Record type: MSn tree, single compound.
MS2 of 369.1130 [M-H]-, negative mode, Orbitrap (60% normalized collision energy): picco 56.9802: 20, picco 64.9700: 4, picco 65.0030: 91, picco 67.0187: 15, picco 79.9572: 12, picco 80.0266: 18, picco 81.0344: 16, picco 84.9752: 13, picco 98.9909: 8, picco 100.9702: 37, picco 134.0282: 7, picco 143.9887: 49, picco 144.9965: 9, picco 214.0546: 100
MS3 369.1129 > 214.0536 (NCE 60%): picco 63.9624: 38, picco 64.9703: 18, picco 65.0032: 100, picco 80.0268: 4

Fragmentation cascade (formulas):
C16H21N2O6S- -(C7H9NO3)-> C9H12NO3S-
{"formula": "C16H22N2O6S", "smiles": "Cc1oc(C(=O)N2CCCC(C(=O)O)C2)cc1S(=O)(=O)N1CCCC1"}
